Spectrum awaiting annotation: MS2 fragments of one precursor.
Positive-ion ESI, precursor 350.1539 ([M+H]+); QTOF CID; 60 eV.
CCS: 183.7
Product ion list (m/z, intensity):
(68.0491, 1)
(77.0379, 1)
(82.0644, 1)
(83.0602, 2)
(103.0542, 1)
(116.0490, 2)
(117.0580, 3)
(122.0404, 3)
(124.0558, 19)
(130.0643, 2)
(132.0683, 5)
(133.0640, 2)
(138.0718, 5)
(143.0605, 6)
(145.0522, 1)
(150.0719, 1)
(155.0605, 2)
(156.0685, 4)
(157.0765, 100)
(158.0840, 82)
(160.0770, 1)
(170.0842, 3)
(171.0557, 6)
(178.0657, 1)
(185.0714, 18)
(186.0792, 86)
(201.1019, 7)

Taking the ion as [M+H]+, the neutral mass is 350.1539 - 1.0073 = 349.1466 Da.
63 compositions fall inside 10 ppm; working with C17H23N3O3S (+1.7 ppm; RDBE 8).
Fragments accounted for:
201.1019 C12H13N2O+, loss of C5H11NO2S
186.0792 C11H10N2O+, loss of C6H14NO2S
185.0714 C11H9N2O+, loss of C6H15NO2S
158.0840 C10H10N2+, loss of C7H14NO3S
157.0765 C10H9N2+, loss of C7H15NO3S
Pieces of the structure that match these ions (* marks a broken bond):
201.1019 *C(c1cccc(OC)c1)c1nccn1C
Solution: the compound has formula C17H23N3O3S and SMILES C=CCCCS(=O)(=O)NC(c1cccc(OC)c1)c1nccn1C.
